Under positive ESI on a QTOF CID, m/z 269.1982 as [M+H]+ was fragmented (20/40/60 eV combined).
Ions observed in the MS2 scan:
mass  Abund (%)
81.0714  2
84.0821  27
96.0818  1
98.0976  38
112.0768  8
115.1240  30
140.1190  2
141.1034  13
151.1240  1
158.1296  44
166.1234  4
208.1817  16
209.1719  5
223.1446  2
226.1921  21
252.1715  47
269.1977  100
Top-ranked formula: C13H24N4O2
Tentative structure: NC(=O)NCC1CCCCN1C(=O)C1CCCNC1
